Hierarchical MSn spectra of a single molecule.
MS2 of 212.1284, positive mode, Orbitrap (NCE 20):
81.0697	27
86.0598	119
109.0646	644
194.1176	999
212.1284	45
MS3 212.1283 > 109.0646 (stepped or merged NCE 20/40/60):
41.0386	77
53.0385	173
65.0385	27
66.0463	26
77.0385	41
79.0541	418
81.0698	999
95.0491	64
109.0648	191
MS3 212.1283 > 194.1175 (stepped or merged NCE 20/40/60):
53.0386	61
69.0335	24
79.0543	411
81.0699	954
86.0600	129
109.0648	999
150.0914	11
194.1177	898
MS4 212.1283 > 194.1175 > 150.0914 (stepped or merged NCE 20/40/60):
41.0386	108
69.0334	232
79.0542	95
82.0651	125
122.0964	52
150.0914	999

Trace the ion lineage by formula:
C11H18NO3+ -(C4H9NO2)-> C7H9O+
C11H18NO3+ -(H2O)-> C11H16NO2+ -(C2H4O)-> C9H12NO+
adduct	[M+H]+
formula	C11H17NO3
smiles	O=C(O)C1CCCCC1N1CCCC1=O
